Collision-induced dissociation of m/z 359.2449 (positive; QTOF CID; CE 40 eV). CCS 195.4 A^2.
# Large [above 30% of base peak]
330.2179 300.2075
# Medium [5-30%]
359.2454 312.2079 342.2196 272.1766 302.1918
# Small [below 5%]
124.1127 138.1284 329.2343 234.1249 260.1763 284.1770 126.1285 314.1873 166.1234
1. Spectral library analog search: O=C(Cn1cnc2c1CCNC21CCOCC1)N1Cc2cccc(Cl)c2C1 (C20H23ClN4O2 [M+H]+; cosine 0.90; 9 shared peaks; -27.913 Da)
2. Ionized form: [M+H]+
3. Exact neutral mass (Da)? 358.2369
4. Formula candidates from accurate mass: C20H30N4O2 (+2.1 ppm), C18H35N2O3P (-2.5 ppm), C17H34ClF3N2 (+3.8 ppm), C14H32F2N4O4 (-4.3 ppm), C17H31F5N2 (-8.7 ppm); 24 CHNOPSFCl formulas within 10 ppm
5. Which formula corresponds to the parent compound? C20H30N4O2
6. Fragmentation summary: 342.2196 C20H28N3O2+, 330.2179 C19H28N3O2+, 329.2343 C19H29N4O+, 312.2079 C19H26N3O+, 300.2075 C18H26N3O+, 272.1766 C16H22N3O+, 138.1284 C9H16N+, 124.1127 C8H14N+
7. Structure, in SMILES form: c1nc2c(n1CC(=O)N1CCC3(CCC3)CC1)CCNC21CCOCC1
